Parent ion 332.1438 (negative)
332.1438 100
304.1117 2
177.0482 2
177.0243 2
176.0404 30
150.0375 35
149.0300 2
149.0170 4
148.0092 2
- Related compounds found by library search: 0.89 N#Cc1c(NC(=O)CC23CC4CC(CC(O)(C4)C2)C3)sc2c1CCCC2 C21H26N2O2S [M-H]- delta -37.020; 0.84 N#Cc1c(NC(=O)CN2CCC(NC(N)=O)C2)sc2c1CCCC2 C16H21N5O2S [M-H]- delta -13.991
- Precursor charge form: [M-H]-
- What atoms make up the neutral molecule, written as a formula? C17H23N3O2S
- Annotate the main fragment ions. 176.0404 C9H8N2S-; 150.0375 C8H8NS-; 149.0170 C7H5N2S-
- Present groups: amide, tertiary amine, nitrile, morpholine, thiophene
- Can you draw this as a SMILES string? c1(NC(=O)CN2CC(C)OC(C)C2)sc2c(c1C#N)CCCC2
- Which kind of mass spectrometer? Orbitrap ID-X
- CE: merged NCE 20/60
